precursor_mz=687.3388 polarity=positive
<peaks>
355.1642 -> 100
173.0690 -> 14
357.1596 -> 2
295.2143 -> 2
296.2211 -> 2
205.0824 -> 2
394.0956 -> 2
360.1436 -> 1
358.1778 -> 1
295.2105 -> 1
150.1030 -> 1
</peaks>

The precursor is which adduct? [2M+Na]+. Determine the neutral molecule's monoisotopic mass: 332.1736. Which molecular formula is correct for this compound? C18H24N2O4. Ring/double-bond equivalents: 8. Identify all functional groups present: carboxylic acid, amide, benzene ring. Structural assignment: CNC(=O)c1ccc(NC(=O)CC2(C(=O)O)CCCCCC2)cc1. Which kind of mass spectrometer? Bruker timsTOF Pro 2. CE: 40 eV. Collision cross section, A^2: 259.6.
